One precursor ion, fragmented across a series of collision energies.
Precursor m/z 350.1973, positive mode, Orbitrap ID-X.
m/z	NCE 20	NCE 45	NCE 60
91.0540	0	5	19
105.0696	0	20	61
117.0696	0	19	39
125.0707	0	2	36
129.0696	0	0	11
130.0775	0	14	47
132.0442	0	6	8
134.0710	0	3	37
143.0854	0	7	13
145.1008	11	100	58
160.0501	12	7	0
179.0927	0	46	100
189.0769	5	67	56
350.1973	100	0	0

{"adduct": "[M+H]+", "formula": "C20H23N5O", "smiles": "C1CCN(C(=O)Cc2nc3nc(C)cc(C)n3n2)C1c1ccccc1C"}
